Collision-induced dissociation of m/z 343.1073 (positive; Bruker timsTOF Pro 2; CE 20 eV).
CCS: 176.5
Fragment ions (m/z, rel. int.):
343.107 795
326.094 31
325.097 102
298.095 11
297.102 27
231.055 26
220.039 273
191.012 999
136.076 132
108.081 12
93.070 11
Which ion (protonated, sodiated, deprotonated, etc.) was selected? [M+H]+
Exact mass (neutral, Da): 342.0991
What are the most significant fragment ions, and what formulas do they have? 325.097 C16H13F4N2O+; 220.039 C9H6F4NO+
Which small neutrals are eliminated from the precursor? H2O (water) to 325.097
Composition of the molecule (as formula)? C16H14F4N2O2
Annotated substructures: amide, benzene ring, trifluoromethyl, aryl fluoride
Connectivity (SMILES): O=C(NCc1noc2c1CCCC2)c1cc(C(F)(F)F)ccc1F
